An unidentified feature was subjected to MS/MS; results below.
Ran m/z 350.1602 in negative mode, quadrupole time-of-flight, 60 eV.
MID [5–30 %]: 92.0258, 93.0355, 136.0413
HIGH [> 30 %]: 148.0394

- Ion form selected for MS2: [M+HCOO]-
- Identify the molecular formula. C17H23NO4
- What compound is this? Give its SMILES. CC(C)=CCOc1cccc(C(=O)NCC2(O)CCOC2)c1
